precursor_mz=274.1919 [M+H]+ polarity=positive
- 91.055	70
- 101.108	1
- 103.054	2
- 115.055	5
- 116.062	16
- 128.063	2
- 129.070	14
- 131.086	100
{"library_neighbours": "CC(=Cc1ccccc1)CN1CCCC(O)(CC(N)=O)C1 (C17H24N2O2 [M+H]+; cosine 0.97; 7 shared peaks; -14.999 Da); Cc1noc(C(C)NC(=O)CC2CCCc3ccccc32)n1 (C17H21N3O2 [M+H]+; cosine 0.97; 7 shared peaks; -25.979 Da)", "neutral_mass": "273.1841", "candidate_formulas": "C16H23N3O (+1.9 ppm), C13H24FN3O2 (-2.3 ppm), C11H23F4N3 (+6.6 ppm), C9H20FN9 (+7.5 ppm); 6 CHNOPSFCl formulas within 10 ppm", "formula": "C16H23N3O", "precursor_ion": "C16H24N3O+", "smiles": "N1(C(N)=O)CCCN(CC(C)=Cc2ccccc2)CC1", "name": "4-(2-methyl-3-phenylprop-2-en-1-yl)-1,4-diazepane-1-carboxamide", "instrument": "Bruker timsTOF Pro 2", "collision_energy": "40 eV", "ccs": "168.6"}
